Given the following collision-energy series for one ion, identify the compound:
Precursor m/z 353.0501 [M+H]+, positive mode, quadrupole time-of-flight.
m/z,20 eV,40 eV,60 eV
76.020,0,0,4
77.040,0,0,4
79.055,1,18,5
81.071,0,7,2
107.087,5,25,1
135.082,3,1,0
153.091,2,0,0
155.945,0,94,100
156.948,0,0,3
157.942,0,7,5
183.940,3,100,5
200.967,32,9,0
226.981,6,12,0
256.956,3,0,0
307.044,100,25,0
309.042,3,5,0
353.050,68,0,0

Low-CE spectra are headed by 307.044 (C14H16BrN2O+); high-CE spectra are headed by 155.945 (C5H3BrN+).
{"fragments": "307.044 C14H16BrN2O+, 200.967 C6H6BrN2O+, 183.940 C6H3BrNO+, 155.945 C5H3BrN+, 107.087 C8H11+, 79.055 C6H7+", "formula": "C15H17BrN2O3", "smiles": "O=C(O)C1CC2CCCCC2N1C(=O)c1ccc(Br)cn1"}
